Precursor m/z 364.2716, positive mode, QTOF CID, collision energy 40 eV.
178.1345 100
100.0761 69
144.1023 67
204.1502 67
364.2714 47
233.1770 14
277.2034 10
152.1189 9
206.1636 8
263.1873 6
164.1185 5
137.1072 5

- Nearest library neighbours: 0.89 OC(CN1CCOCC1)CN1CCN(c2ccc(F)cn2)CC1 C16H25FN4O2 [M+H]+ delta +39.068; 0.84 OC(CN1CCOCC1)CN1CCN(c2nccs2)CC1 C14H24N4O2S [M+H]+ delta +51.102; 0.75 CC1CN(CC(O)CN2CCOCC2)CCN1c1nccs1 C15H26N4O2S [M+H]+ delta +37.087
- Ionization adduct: [M+H]+
- Formulas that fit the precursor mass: C19H33N5O2 (+2.5 ppm), C19H41NOS2 (+3.8 ppm), C16H37N5O2S (-6.8 ppm); 12 CHNOPSFCl formulas within 10 ppm
- Elemental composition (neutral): C19H33N5O2
- Calculate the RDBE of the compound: 6
- Record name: 1-{4-[6-methyl-2-(propan-2-yl)pyrimidin-4-yl]piperazin-1-yl}-3-(morpholin-4-yl)propan-2-ol
- Compound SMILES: Cc1cc(N2CCN(CC(O)CN3CCOCC3)CC2)nc(C(C)C)n1
